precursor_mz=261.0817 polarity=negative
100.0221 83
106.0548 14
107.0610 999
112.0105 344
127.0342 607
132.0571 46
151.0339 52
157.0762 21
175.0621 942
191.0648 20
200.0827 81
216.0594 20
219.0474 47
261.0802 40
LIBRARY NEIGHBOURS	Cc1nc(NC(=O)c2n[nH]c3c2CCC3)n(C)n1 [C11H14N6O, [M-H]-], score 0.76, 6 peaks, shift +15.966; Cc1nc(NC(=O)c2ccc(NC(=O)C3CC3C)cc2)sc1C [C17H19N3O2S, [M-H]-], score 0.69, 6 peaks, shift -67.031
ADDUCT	[M-H]-
CANDIDATE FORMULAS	C12H14N4OS (+0.6 ppm), C11H19ClN2OS (-6.4 ppm), C8H16F2O7 (+9.8 ppm); 24 CHNOPSFCl formulas within 10 ppm
FORMULA	C12H14N4OS
PRECURSOR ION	C12H13N4OS-
SMILES	Cc1nc(NC(=O)c2cc(C3CC3)[nH]n2)sc1C
INSTRUMENT	Bruker timsTOF Pro 2
COLLISION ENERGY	40 eV
CCS	165.7
